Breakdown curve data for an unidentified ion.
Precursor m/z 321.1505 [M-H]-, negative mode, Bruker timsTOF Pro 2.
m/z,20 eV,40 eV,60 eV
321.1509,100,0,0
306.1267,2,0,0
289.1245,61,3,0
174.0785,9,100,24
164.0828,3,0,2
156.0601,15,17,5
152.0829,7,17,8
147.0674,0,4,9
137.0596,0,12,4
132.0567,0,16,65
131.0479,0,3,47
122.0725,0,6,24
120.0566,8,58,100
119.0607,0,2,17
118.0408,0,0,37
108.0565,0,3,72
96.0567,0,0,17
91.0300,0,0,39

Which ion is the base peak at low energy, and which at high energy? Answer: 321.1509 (C14H21N6OS-) and 120.0566 (C6H6N3-), respectively.
Write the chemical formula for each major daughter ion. 289.1245 C13H17N6S-, 156.0601 C6H10N3S-, 152.0829 C7H10N3O-, 132.0567 C7H6N3-, 122.0725 C6H8N3-, 120.0566 C6H6N3-, 119.0607 C7H7N2-, 118.0408 C6H4N3-. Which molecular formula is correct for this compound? C14H22N6OS. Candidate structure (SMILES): C(C)(C)(C)c1nsc(N2CC(OC)CC2c2nc(C)n[nH]2)n1. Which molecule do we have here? 3-tert-butyl-5-[(2S,4R)-4-methoxy-2-(3-methyl-1H-1,2,4-triazol-5-yl)pyrrolidin-1-yl]-1,2,4-thiadiazole.
